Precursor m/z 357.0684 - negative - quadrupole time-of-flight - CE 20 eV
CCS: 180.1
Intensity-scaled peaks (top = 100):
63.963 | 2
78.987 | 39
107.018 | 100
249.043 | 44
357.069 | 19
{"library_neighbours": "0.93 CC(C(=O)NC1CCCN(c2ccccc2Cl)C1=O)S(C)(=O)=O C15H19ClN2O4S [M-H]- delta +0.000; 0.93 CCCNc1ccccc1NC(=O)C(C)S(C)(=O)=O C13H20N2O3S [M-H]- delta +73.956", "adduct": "[M-H]-", "neutral_mass": "358.0754", "candidate_formulas": "C15H19ClN2O4S (+0.8 ppm), C18H16Cl2N4 (+1.3 ppm), C9H19F4N2O4PS (+4.9 ppm), C12H19FO9S (+6.4 ppm), C16H17F2O5P (-7.0 ppm); 137 CHNOPSFCl formulas within 10 ppm", "formula": "C15H19ClN2O4S", "groups": "amide, lactam, sulfone, benzene ring, aryl chloride", "smiles": "CCS(=O)(=O)CC(=O)NC1CCCN(c2ccccc2Cl)C1=O"}
